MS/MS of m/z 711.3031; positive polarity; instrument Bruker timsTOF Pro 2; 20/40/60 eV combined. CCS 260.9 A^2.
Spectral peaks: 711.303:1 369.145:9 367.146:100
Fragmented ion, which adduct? [2M+Na]+. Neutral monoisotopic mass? 344.1558. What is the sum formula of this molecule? C19H24N2O2S.
